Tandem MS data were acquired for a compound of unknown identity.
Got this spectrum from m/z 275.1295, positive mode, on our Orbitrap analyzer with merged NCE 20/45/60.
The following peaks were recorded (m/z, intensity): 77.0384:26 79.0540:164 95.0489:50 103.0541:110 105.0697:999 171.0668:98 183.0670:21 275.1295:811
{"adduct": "[M+H]+", "formula": "C17H14N4", "smiles": "N#Cc1ccc2ncnc(NCCc3ccccc3)c2c1", "name": "Senexin A"}
